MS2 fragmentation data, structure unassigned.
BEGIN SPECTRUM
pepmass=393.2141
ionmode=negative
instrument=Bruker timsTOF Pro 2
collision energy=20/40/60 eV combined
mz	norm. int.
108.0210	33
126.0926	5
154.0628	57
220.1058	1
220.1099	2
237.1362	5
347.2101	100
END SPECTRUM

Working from [M+HCOO]-: M = 393.2141 - 44.9982 = 348.2159 Da.
Accurate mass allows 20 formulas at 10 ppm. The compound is C18H28N4O3 (-0.7 ppm, 7 rings plus double bonds).
Annotated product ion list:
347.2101 C18H27N4O3-, loss of formic acid from the adduct (CH2O2)
237.1362 C11H17N4O2-, loss of C8H12O3
154.0628 C6H8N3O2-, loss of C13H21NO3
126.0926 C7H12NO-, loss of C12H17N3O4
108.0210 C4H2N3O-, loss of C15H27NO4
With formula C18H28N4O3, the structure that explains the spectrum is C1(CC(=O)N2CCC(n3[nH]cc(C(=O)OCC)c3=N)CC2)CCCC1.
